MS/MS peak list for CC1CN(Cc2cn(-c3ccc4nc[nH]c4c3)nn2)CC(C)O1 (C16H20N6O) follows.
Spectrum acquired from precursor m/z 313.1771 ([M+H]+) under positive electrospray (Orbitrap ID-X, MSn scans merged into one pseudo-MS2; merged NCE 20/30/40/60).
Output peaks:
m/z;intensidade
42.0338;3
70.0649;4
89.0385;10
90.0337;3
108.0806;4
110.0963;3
116.0493;14
128.1068;16
134.0598;18
142.0524;4
143.0602;20
144.0554;3
153.0445;6
157.0633;9
169.0634;3
170.0712;100
172.0869;16
227.1291;5
285.1710;8
313.1764;9
